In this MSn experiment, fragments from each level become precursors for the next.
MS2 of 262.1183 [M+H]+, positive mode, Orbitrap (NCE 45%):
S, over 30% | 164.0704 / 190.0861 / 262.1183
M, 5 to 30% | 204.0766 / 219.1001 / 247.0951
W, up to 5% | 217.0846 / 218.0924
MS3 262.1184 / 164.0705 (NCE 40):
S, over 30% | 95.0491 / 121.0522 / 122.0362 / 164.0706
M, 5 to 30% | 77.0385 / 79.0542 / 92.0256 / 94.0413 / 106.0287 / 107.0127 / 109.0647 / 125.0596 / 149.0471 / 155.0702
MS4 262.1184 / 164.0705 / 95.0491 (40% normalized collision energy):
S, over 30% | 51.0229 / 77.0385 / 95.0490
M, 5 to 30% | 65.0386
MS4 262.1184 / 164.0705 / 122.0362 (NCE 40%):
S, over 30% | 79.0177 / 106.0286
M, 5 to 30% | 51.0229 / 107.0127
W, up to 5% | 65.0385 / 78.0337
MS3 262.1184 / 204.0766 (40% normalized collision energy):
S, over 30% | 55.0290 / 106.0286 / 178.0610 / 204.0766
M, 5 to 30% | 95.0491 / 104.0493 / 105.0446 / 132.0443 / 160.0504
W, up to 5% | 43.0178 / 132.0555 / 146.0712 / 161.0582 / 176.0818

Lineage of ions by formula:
C13H16N3O3+, minus C3H6O gives C10H10N3O2+
Formula	C13H15N3O3
Smiles	COc1cc(OC)cc(-c2nnc3n2CCOC3)c1
